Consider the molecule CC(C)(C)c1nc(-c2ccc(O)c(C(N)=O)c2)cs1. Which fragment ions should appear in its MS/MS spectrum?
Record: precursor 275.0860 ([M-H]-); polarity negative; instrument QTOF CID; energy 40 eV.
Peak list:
**moderate (5-30%)** 172.9942	216.0493	217.0561	232.0802	241.0440	242.0514	257.0751	259.0542	275.0872
**intense (above 30% of base peak)** 147.9991	149.0070	174.0020
